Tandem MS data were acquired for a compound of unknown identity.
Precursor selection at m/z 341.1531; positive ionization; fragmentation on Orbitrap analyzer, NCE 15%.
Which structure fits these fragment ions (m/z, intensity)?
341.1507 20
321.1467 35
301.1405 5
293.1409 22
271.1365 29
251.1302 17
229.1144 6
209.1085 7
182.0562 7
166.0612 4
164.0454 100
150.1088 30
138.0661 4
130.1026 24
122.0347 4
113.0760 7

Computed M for [M+H]+: 341.1531 - 1.0073 = 340.1458
Neutral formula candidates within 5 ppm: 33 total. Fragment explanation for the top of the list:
C14H18F2N6O2 -0.3 ppm, 96%
C14H26F2N2OS2 +1.1 ppm, 56%
C15H22FN4O2P -1.8 ppm, 86%
C9H19ClF2N10 +2.2 ppm, 50%
C16H22ClFN4O -2.3 ppm, 51%
Peak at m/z 150.1088: consistent with C7H14F2N+ from C14H18F2N6O2, impossible for C15H22FN4O2P.
Looks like C14H18F2N6O2 is the answer: fragments fit, -0.3 ppm, RDBE 8.
Identify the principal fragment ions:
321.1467 C14H18FN6O2+, loss of hydrogen fluoride (FH)
301.1405 C14H17N6O2+, loss of F2H2
150.1088 C7H14F2N+, loss of C7H5N5O2
130.1026 C7H13FN+, loss of C7H6FN5O2
122.0347 C5H4N3O+, loss of C9H15F2N3O
113.0760 C7H10F+, loss of C7H9FN6O2
It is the C14H18F2N6O2 compound drawn as Cc1nc(Cn2cc(C(=O)NCC3CCC(F)(F)CC3)nn2)no1.
